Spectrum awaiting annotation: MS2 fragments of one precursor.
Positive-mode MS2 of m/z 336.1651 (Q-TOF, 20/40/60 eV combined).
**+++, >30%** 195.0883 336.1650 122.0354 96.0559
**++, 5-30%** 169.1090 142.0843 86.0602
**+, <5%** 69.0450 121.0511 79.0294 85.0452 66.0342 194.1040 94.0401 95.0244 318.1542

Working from [M+H]+: M = 336.1651 - 1.0073 = 335.1578 Da.
33 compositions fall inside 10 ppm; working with C13H20F3N5O2 (+2.7 ppm; RDBE 5).
Fragment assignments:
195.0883 C8H11N4O2+, loss of C5H10F3N
142.0843 C5H11F3N+, loss of C8H10N4O2
122.0354 C5H4N3O+, loss of C8H17F3N2O
96.0559 C4H6N3+, loss of C9H15F3N2O2
86.0602 C4H8NO+, loss of C9H13F3N4O
69.0450 C3H5N2+, loss of C10H16F3N3O2
In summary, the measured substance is CCC(C)(NC(=O)Nc1ccn(CC(=O)N(C)C)n1)C(F)(F)F, of composition C13H20F3N5O2.
